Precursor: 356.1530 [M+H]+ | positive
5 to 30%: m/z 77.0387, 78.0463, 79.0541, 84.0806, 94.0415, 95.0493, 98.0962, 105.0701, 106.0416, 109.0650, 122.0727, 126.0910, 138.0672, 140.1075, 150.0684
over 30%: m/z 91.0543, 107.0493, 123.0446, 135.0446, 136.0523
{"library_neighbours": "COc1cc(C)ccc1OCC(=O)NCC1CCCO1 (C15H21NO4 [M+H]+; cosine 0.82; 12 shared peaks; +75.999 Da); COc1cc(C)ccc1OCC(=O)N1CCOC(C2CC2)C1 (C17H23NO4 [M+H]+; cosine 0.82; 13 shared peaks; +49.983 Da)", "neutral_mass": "355.1453", "candidate_formulas": "C17H25NO5S (+1.1 ppm), C12H20F3N5O4 (-2.9 ppm), C14H23F2NO7 (+4.1 ppm); 56 CHNOPSFCl formulas within 10 ppm", "formula": "C17H25NO5S", "fragments": "138.0672 C8H10O2+, 136.0523 C8H8O2+, 135.0446 C8H7O2+, 123.0446 C7H7O2+, 107.0493 C7H7O+, 95.0493 C6H7O+, 91.0543 C7H7+, 77.0387 C6H5+", "rdbe": "6", "smiles": "C1(N(CC)C(=O)C(C)Oc2ccc(C)cc2OC)CCS(=O)(=O)C1", "instrument": "Bruker timsTOF Pro 2", "collision_energy": "60 eV", "ccs": "183.9"}
